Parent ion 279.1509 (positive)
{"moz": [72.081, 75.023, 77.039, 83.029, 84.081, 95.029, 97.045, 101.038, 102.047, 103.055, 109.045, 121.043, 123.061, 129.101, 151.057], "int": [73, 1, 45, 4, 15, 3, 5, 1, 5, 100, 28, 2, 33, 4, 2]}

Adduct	[M+H]+
Neutral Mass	278.1431
Formula	C15H19FN2O2
Precursor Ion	C15H20FN2O2+
Fragments	123.061 C8H8F+; 109.045 C7H6F+; 103.055 C8H7+; 102.047 C8H6+; 97.045 C6H6F+; 84.081 C5H10N+; 77.039 C6H5+; 72.081 C4H10N+
Diagnostic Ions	109.045 = fluorobenzyl; 77.039 = phenyl
Smiles	O=C(CCc1cccc(F)c1)NCC(=O)N1CCCC1
Instrument	Bruker timsTOF Pro 2
Collision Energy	60 eV
Ccs	158.9
